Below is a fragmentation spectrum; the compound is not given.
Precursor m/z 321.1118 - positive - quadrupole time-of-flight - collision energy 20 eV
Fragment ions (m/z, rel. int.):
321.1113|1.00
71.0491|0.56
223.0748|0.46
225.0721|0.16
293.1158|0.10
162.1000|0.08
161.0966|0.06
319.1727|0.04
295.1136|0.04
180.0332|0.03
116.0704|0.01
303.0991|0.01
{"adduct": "[M+H]+", "neutral_mass": "320.1040", "precursor_ion": "C15H18ClN4O2+", "fragments": "293.1158 C14H18ClN4O+; 223.0748 C10H12ClN4+; 71.0491 C4H7O+", "neutral_losses": "CO (carbon monoxide) to 293.1158", "formula": "C15H17ClN4O2", "rdbe": "9", "groups": "amide, aniline nitrogen, nitrile, pyridine, piperazine, aryl chloride", "smiles": "N#Cc1cnc(N2CCN(C(=O)C3CCCO3)CC2)c(Cl)c1"}
